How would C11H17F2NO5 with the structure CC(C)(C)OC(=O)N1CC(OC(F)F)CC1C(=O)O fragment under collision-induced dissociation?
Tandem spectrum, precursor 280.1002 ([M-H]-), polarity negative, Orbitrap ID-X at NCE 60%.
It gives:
41.998 : 49 = CNO-
57.034 : 97 = C3H5O-
66.035 : 89 = C4H4N-
68.050 : 32 = C4H6N-
73.066 : 100 = C4H9O-
112.041 : 16 = C5H6NO2-
